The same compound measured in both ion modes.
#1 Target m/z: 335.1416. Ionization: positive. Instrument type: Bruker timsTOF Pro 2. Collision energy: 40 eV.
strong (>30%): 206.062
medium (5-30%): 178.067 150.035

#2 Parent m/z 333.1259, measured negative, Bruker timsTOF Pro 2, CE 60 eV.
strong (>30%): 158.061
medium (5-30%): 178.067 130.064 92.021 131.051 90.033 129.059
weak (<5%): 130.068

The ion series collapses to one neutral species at 334.1343 from 335.1416 as [M+H]+; 334.1332 from 333.1259 as [M-H]-.
formula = C17H19FN2O4
fragments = from the [M-H]- precursor, 178.067 C10H9FNO-; 158.061 C10H8NO-; 130.064 C9H8N-; 90.033 C6H4N-
smiles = CC1(C(=O)O)CCN(C(=O)c2cc(N3CCCC3=O)ccc2F)C1
